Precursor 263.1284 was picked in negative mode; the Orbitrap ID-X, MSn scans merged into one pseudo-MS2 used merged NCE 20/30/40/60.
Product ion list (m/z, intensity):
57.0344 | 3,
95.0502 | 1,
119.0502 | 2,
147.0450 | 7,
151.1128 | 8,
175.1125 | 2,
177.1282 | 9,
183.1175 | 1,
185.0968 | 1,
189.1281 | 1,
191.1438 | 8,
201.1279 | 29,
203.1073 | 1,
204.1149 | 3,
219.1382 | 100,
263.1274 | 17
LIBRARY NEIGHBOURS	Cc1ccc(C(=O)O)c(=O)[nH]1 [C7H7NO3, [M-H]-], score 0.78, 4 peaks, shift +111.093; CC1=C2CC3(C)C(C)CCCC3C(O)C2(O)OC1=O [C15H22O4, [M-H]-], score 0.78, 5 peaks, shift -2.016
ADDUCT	[M-H]-
NEUTRAL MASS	264.1362
FORMULA	C15H20O4
CLASS	Prenol lipids / Terpene lactones
GROUPS	lactone; epoxide
SMILES	CC1=C2CC3OC3(C)CCC3OC3(C)CC2OC1=O
REPORTED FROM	Vepris unifoliolata, Smyrnium olusatrum
